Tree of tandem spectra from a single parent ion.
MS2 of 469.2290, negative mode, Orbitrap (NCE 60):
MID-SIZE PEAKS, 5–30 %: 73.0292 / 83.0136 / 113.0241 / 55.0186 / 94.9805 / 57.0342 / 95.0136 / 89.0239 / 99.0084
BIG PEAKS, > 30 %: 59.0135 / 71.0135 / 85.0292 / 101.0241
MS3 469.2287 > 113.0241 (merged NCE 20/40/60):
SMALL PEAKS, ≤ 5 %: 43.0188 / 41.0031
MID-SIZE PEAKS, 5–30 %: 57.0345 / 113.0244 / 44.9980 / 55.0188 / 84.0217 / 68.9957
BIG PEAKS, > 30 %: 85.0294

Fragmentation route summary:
C20H37O12- -(C15H32O9)-> C5H5O3-
Adduct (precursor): [M-H]-. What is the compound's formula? C20H38O12. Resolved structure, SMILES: CC(C)CCC(O)CCOC1OC(CO)C(O)C(O)C1OC1OC(CO)C(O)C(O)C1O.
